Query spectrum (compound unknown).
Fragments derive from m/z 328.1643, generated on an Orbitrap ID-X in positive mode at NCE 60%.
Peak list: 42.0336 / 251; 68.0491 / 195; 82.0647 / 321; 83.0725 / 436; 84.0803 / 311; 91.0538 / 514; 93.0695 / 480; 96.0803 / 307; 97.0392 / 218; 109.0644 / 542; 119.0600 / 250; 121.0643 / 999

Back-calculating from [M+H]+, 328.1643 - 1.0073 yields a neutral mass of 327.1570 Da.
Entry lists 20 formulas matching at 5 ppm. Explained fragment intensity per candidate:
C12H22N7O2P -0.7 ppm, 100%
C18H21N3O3 -3.9 ppm, 100%
C14H17N9O +4.3 ppm, 100%
Fragment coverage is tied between C18H21N3O3 and C14H17N9O; the assignment is C18H21N3O3 (-3.9 ppm, RDBE 10).
Working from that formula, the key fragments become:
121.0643 C8H9O+, loss of C10H13N3O2
109.0644 C7H9O+, loss of C11H13N3O2
93.0695 C7H9+, loss of C11H13N3O3
91.0538 C7H7+, loss of C11H15N3O3
84.0803 C5H10N+, loss of C13H12N2O3; tetrahydropyridinium (piperidine type)
83.0725 C5H9N+, loss of C13H13N2O3
82.0647 C5H8N+, loss of C13H14N2O3
Result: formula C18H21N3O3, SMILES c1cc(C)cc(OCC(=O)N2CCC(Oc3cnccn3)CC2)c1
